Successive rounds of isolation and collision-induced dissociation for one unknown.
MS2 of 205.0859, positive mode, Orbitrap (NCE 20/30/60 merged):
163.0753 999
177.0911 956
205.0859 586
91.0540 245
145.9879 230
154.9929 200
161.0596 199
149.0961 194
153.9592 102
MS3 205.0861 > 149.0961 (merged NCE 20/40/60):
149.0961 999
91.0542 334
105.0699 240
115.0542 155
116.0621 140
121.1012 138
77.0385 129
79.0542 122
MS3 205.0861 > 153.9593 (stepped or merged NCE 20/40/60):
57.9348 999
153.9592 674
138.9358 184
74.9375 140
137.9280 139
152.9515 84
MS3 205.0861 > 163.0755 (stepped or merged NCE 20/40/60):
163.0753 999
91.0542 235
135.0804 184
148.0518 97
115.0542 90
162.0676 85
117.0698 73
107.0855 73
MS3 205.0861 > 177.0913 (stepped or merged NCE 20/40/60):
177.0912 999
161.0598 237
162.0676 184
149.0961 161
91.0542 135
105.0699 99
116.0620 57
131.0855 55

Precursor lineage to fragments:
C12H13O3+ -(C2O2)-> C10H13O+
C12H13O3+ -(C2H2O)-> C10H11O2+
C12H13O3+ -(CO)-> C11H13O2+
Adduct: [M+H-H2O]+
Formula: C12H14O4
Class: Organoheterocyclic compounds > Azaphilones
Smiles: C1(C)=C2C=C(C)OC=C2C(O)C(C)(O)C1=O
